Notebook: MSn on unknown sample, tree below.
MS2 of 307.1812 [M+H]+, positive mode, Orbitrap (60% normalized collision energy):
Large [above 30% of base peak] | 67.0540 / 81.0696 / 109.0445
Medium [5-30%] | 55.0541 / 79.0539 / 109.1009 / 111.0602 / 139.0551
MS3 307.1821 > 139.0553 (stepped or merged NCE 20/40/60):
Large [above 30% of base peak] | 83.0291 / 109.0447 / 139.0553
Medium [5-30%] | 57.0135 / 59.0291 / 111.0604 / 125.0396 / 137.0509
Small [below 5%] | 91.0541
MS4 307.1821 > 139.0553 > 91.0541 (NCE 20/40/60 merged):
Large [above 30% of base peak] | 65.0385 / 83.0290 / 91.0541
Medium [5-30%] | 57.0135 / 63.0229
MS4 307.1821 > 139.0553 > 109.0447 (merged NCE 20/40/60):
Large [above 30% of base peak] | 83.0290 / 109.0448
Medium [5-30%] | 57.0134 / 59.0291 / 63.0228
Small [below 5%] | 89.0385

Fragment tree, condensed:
C17H24FN2O2+ -(C9H16N2O)-> C8H8FO+ -(CHFO)-> C7H7+
C17H24FN2O2+ -(C9H16N2O)-> C8H8FO+ -(CH2O)-> C7H6F+
1. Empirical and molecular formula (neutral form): C17H23FN2O2
2. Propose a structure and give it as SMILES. COc1ccc(F)cc1CNC(=O)N1CCC2(CCC2)CC1
